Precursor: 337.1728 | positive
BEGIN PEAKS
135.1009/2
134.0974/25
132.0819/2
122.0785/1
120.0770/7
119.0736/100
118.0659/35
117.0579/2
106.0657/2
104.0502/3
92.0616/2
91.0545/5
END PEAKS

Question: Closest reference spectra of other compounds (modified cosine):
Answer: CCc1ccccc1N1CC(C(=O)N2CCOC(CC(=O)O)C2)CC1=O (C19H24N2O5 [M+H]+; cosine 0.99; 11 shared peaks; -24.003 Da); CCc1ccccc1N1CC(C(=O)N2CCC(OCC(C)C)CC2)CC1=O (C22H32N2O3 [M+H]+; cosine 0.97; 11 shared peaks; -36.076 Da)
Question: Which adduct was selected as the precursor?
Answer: [M+H]+
Question: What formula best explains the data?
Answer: C18H22F2N2O2
Question: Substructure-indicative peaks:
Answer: 91.0545 = benzyl/tropylium
Question: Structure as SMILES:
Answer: CCc1ccccc1N1CC(C(=O)N2CC(CC(F)F)C2)CC1=O
Question: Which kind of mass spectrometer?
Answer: Bruker timsTOF Pro 2
Question: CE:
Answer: 60 eV
Question: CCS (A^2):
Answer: 181.3
